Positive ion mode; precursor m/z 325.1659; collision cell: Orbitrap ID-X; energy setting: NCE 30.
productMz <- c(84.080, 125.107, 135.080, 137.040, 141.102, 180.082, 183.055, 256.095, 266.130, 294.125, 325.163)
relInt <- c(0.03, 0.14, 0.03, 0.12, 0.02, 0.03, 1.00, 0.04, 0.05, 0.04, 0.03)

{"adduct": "[M+H]+", "formula": "C18H20N4O2", "smiles": "CNC(=O)C1CCCN(C(=O)c2cncnc2-c2ccccc2)C1"}
